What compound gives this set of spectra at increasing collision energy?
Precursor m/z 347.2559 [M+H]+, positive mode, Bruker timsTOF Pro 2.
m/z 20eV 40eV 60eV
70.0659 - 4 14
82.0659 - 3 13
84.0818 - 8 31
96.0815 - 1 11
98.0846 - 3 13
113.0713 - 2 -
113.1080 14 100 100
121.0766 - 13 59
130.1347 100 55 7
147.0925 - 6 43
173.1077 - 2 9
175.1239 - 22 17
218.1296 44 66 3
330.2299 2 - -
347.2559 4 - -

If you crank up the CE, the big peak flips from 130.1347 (C6H16N3+) to 113.1080 (C6H13N2+).
1. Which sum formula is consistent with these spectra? C18H30N6O
2. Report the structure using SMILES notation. Cc1ccc(N2CCC(NC(=O)N3CCN(C)CC3CN)CC2)nc1
3. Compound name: 2-(aminomethyl)-4-methyl-N-[1-(5-methylpyridin-2-yl)piperidin-4-yl]piperazine-1-carboxamide
